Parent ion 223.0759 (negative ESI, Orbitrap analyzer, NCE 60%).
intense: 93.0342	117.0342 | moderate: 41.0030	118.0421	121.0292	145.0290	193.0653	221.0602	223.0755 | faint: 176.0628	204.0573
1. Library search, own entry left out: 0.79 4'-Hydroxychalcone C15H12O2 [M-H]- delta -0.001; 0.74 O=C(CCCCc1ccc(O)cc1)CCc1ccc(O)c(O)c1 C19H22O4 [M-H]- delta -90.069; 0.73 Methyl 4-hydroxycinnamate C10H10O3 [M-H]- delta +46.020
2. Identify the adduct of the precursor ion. [M-H]-
3. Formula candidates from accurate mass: C5H10F2N6O2 (-0.7 ppm), C10H13ClN4 (+1.3 ppm), C15H12O2 (-2.5 ppm), C10H12F4O (+3.3 ppm); 8 CHNOPSFCl formulas within 5 ppm
4. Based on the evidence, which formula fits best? C15H12O2
5. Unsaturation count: 10
6. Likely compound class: Phenylpropanoids and polyketides > Linear 1,3-diarylpropanoids > Chalcones and dihydrochalcones
7. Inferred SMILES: O=C(C=Cc1ccc(O)cc1)c1ccccc1
8. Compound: 4-Hydroxychalcone
